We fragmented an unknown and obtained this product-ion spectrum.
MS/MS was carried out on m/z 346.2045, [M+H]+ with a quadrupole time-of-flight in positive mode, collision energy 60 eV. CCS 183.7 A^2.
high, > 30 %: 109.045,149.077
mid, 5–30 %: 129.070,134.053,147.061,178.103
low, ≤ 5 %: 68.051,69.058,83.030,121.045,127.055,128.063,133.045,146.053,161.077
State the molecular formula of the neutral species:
C18H24FN5O
What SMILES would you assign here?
Fc1cccc(C2CCCN2Cc2nnnn2CC2CCOCC2)c1
